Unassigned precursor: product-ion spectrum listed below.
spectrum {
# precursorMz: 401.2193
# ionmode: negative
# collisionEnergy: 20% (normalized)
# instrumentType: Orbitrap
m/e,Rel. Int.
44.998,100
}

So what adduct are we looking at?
[M+HCOO]-
Formula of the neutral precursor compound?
C20H28N4O2
Annotation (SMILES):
Cc1nc(N2CCCC(C(=O)NC3CCCC3)C2)c2c(C)c(C)oc2n1
Which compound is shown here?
N-CYCLOPENTYL-1-{2,5,6-TRIMETHYLFURO[2,3-D]PYRIMIDIN-4-YL}PIPERIDINE-3-CARBOXAMIDE
